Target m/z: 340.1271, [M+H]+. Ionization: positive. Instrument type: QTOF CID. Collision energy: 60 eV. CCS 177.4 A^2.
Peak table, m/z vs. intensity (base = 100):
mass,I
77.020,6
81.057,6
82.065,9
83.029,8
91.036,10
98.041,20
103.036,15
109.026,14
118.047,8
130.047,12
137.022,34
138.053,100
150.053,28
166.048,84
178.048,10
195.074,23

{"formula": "C16H16F3N3O2", "smiles": "NC(=O)C1CN(Cc2cc(-c3ccccc3)on2)CC1C(F)(F)F"}
